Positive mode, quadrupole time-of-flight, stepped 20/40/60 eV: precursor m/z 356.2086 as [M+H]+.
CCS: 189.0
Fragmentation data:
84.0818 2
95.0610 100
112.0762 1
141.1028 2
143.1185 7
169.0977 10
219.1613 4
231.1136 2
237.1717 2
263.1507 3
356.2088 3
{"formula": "C19H25N5O2", "smiles": "CN(Cc1cnn(C)c1)C(=O)C1CCCN(C(=O)Nc2ccccc2)C1"}
